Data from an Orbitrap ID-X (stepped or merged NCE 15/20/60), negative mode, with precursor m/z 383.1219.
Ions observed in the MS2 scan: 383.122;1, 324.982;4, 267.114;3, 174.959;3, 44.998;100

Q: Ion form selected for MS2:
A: [M+HCOO]-
Q: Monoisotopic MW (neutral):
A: 338.1242
Q: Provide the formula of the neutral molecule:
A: C17H17F3N2O2
Q: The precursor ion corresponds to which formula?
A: C18H18F3N2O4-
Q: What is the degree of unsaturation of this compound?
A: 9
Q: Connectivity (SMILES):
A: O=C(c1cnc2ccccc2c1)N1CCCC(O)(C(F)(F)F)CC1
